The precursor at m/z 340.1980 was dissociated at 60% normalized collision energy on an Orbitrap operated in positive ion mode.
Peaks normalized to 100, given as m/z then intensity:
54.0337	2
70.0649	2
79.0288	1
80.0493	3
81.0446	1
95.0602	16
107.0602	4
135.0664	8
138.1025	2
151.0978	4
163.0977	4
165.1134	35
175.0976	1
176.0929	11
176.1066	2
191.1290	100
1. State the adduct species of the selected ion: [M+H]+
2. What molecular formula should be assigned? C16H21N9
3. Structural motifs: aniline nitrogen; piperazine; pyrimidine
4. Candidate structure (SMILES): Cc1nnc2ccc(N3CCN(c4cc(N(C)C)ncn4)CC3)nn12
